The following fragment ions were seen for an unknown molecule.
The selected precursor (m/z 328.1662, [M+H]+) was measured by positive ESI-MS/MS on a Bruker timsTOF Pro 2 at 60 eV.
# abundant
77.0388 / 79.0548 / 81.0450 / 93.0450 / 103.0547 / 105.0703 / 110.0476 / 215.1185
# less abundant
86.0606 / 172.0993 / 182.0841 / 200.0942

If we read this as [M+H]+, the neutral should be 328.1662 - 1.0073 = 327.1589 Da.
10 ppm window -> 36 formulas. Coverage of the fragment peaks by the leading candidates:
C11H21N9OS -0.2 ppm, 97%
C18H21N3O3 +1.9 ppm, 100%
C12H22N7O2P +5.1 ppm, 97%
C11H18FN9O2 +6.6 ppm, 97%
C13H19F2N7O -9.1 ppm, 97%
We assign C18H21N3O3, which fits the MS/MS peaks best (+1.9 ppm; RDBE = 10).
Fragments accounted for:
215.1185 C13H15N2O+, loss of C5H7NO2
110.0476 C5H6N2O+, loss of C13H16NO2
105.0703 C8H9+, loss of C10H13N3O3
93.0450 C5H5N2+, loss of C13H17NO3
81.0450 C4H5N2+, loss of C14H17NO3
79.0548 C6H7+, loss of C12H15N3O3
77.0388 C6H5+, loss of C12H17N3O3; phenyl
Fragment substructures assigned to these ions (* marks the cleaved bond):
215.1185 *Nc1cccnc1Oc1cccc(C)c1C
110.0476 *Nc1cccnc1O*
105.0703 *c1cccc(C)c1C
93.0450 *Nc1cccnc1*
Assigned: N-[2-(2,3-dimethylphenoxy)pyridin-3-yl]-2-(N-methylacetamido)acetamide / C18H21N3O3 / CC(=O)N(C)CC(=O)Nc1cccnc1Oc1cccc(C)c1C
